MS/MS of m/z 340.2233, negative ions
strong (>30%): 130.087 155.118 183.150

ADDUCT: [M-H]-
NEUTRAL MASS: 341.2315
FORMULA: C17H31N3O4
PRECURSOR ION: C17H30N3O4-
FRAGMENTS: 183.150 C10H19N2O-; 155.118 C8H15N2O-; 130.087 C6H12NO2-
CLASS: Carboxylic acids and derivatives / Amino acids, peptides, and analogues
NP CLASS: Amino acids and Peptides > Small peptides > Dipeptides
SMILES: CCC(C)C(N)C(=O)N1CCCC1C(=O)NC(C(=O)O)C(C)CC
NAME: diprotin A
INSTRUMENT: Orbitrap ID-X
COLLISION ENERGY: 60% (normalized)
